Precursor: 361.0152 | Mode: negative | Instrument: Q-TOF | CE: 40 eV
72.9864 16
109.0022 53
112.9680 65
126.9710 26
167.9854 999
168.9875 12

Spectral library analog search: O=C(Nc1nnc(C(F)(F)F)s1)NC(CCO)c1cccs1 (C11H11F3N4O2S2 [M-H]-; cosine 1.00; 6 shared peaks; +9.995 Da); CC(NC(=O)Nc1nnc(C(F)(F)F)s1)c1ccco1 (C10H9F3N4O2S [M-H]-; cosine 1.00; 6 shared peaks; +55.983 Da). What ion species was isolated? [M-H]-. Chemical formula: C13H10ClF3N4OS. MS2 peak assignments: 167.9854 C3HF3N3S-. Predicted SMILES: O=C(Nc1nnc(C(F)(F)F)s1)NC1CCc2cc(Cl)ccc21.
